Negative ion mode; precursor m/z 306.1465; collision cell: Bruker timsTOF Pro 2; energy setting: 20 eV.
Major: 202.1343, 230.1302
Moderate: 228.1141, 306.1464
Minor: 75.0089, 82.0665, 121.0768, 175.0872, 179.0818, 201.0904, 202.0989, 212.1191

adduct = [M-H]-
formula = C15H21N3O4
rdbe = 7
groups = carboxylic acid, amide, methoxy, pyrrolidine
smiles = CCc1nnc(C)cc1C(=O)N1CCCC1(COC)C(=O)O
